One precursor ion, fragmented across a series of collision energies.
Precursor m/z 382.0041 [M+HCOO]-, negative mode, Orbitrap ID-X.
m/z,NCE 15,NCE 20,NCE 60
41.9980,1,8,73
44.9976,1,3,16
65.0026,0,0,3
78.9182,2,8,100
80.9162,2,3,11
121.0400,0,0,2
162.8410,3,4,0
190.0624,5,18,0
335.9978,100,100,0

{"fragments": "335.9978 C13H11BrN3O3-; 190.0624 C9H8N3O2-; 41.9980 CNO-", "formula": "C13H12BrN3O3", "smiles": "O=C(NCCNC(=O)c1ccc(Br)o1)c1cccnc1"}
